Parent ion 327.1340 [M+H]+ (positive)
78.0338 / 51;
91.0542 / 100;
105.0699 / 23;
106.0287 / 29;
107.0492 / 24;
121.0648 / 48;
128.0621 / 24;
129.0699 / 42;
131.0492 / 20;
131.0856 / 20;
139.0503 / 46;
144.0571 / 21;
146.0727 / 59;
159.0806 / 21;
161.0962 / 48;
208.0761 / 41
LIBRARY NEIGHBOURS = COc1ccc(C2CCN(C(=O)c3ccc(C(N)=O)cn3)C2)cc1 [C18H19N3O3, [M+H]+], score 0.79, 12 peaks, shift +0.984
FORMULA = C18H18N2O4
PRECURSOR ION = C18H19N2O4+
FRAGMENTS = 161.0962 C11H13O+; 146.0727 C10H10O+; 121.0648 C8H9O+; 91.0542 C7H7+; 78.0338 C5H4N+
DIAGNOSTIC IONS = 91.0542 = benzyl/tropylium
SMILES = COc1ccc(C(NC(=O)c2cc(C(=O)O)ccn2)C2CC2)cc1
INSTRUMENT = Orbitrap ID-X
COLLISION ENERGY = 60% (normalized)
